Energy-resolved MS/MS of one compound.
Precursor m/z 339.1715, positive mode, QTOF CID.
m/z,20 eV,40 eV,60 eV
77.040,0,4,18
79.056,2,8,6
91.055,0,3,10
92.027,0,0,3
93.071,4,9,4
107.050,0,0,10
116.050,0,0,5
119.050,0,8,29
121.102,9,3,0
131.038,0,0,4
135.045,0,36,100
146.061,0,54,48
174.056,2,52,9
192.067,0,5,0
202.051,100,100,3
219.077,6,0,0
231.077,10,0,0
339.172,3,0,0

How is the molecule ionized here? [M+H]+
Main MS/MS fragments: 202.051 C11H8NO3+; 174.056 C10H8NO2+; 146.061 C9H8NO+; 119.050 C8H7O+; 107.050 C7H7O+; 77.040 C6H5+
Provide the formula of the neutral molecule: C20H22N2O3
Proposed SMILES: COc1ccc(-c2ocnc2C(=O)N2CC3(CCC3)C2C2CC2)cc1
